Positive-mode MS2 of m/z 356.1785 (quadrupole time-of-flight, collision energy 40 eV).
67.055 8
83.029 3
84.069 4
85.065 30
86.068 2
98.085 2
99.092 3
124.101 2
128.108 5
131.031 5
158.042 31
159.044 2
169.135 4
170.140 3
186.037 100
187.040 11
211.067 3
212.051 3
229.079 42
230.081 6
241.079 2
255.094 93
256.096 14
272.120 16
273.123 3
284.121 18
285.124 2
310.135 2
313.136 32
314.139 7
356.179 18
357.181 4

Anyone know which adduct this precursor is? [M+H]+. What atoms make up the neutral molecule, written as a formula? C17H23F2N3O3. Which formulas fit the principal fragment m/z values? 255.094 C12H13F2N2O2+, 229.079 C10H11F2N2O2+, 186.037 C8H6F2NO2+. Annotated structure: O=C(c1ccnc(OCC(F)F)c1)N1CCN(CC2CCCO2)CC1.
